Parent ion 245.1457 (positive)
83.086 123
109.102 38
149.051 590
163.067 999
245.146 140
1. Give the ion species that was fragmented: [M+H-H2O]+
2. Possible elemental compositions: C13H24FO2P (-3.1 ppm), C15H19FN2O (+3.2 ppm), C14H24ClFO (-3.7 ppm), C8H16F2N8 (+9.1 ppm); 10 CHNOPSFCl formulas within 10 ppm
3. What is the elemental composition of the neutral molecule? C15H19FN2O
4. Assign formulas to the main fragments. 163.067 C9H8FN2+; 149.051 C8H6FN2+; 109.102 C8H13+; 83.086 C6H11+
5. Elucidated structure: N#Cc1c(F)cccc1NCC(O)C1CCCCC1
6. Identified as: 2-[(2-cyclohexyl-2-hydroxyethyl)amino]-6-fluorobenzonitrile
7. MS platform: Bruker timsTOF Pro 2
8. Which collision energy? 20 eV
9. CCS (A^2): 163.5
